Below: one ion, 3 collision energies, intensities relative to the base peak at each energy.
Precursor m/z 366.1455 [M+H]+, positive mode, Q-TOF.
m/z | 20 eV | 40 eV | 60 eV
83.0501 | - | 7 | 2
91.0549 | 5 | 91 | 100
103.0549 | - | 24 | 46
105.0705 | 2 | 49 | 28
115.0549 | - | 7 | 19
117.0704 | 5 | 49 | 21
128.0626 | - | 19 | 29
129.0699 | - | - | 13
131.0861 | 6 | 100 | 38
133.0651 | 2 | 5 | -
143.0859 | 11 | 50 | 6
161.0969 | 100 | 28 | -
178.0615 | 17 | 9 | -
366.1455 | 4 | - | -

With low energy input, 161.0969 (C11H13O+) is the prominent product ion; with high energy input, 91.0549 (C7H7+) is.
fragments: 178.0615 C8H8N3O2+; 161.0969 C11H13O+; 143.0859 C11H11+; 131.0861 C10H11+; 128.0626 C10H8+; 117.0704 C9H9+; 115.0549 C9H7+; 105.0705 C8H9+
formula: C20H19N3O4
smiles: O=C(Nc1ccc(-c2noc(=O)[nH]2)cc1)C1(c2ccccc2)CCOCC1
name: N-[4-(5-oxo-4,5-dihydro-1,2,4-oxadiazol-3-yl)phenyl]-4-phenyloxane-4-carboxamide
